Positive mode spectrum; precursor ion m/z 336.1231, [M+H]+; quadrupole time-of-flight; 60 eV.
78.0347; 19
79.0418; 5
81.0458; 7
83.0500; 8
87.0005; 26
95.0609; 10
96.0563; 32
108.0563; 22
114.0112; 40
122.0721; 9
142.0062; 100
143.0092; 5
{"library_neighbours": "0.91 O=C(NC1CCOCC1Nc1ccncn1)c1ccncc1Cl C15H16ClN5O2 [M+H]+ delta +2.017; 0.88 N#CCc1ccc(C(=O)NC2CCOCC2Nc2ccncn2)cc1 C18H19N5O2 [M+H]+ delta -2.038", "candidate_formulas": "C13H17N7O2S (-1.9 ppm), C15H18ClN5O2 (+2.7 ppm), C9H19F2N3O8 (+5.4 ppm), C14H22ClNO6 (+6.7 ppm), C8H23ClN5O5P (+9.8 ppm); 68 CHNOPSFCl formulas within 10 ppm", "formula": "C15H18ClN5O2", "fragments": "142.0062 C6H5ClNO+; 122.0721 C6H8N3+; 114.0112 C5H5ClN+; 108.0563 C5H6N3+; 96.0563 C4H6N3+; 95.0609 C5H7N2+; 83.0500 C5H7O+; 78.0347 C5H4N+", "groups": "amide, pyrimidine, aryl chloride", "smiles": "c1c(Cl)cc(C(=O)NC2CCOCC2Nc2ccncn2)n1C", "name": "4-chloro-1-methyl-N-[(3S,4S)-3-[(pyrimidin-4-yl)amino]oxan-4-yl]-1H-pyrrole-2-carboxamide"}
